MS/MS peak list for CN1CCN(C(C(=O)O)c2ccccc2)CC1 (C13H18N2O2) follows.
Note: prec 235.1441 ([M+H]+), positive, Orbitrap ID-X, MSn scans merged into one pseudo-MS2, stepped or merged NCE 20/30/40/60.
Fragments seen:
# Peak m/z | Relative (%)
42.0338 | 8
44.0495 | 7
56.0494 | 4
58.0650 | 100
65.0385 | 4
70.0650 | 6
79.0540 | 23
91.0541 | 21
95.0491 | 6
99.0916 | 12
100.0994 | 43
101.1073 | 53
107.0490 | 7
135.0440 | 10
189.1386 | 31
235.1440 | 48
